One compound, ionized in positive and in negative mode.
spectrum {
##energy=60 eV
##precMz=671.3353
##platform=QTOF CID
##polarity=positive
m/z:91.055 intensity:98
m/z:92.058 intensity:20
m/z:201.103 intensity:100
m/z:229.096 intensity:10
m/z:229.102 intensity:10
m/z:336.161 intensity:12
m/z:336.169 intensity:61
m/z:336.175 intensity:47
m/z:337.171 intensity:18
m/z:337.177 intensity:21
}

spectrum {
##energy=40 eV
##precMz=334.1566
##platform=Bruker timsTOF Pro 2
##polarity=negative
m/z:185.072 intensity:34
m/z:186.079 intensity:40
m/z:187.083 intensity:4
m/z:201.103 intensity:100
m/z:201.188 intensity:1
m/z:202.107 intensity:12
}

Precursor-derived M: 335.1640 from 671.3353 as [2M+H]+; 335.1639 from 334.1566 as [M-H]-.
FORMULA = C20H21N3O2
FRAGMENTS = from the [M-H]- precursor, 201.103 C12H13N2O-; 186.079 C11H10N2O-; 185.072 C11H9N2O-
SMILES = CC(C)c1ccc2nc(CC(=O)NCc3ccccc3)[nH]c(=O)c2c1
